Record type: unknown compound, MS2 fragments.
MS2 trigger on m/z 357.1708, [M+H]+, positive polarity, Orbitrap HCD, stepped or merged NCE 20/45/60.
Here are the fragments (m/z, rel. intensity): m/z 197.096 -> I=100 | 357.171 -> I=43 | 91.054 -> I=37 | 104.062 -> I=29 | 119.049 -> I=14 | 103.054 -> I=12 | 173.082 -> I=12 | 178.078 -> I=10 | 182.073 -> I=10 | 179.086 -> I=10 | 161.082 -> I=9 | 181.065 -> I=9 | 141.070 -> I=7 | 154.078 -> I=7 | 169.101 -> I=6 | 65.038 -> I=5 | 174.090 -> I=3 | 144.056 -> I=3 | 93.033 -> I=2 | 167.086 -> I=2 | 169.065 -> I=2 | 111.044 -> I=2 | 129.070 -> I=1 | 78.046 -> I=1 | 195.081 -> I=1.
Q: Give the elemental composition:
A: C22H20N4O
Q: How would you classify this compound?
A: Diphenylethers
Q: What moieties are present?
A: aniline nitrogen; benzene ring; pyrimidine
Q: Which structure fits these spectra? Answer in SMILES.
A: Nc1ccc2ncnc(NCCc3ccc(Oc4ccccc4)cc3)c2c1
